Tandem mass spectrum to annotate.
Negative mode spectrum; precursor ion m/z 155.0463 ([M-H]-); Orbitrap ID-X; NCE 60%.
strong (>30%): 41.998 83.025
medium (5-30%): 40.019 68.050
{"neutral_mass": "156.0535", "precursor_ion": "C6H7N2O3-", "fragments": "83.025 C3H3N2O-, 41.998 CNO-", "diagnostic_ions": "41.998 = cyanate", "formula": "C6H8N2O3", "rdbe": "4", "groups": "carboxylic acid, imidazole", "smiles": "CCn1c(C(=O)O)c[nH]c1=O"}
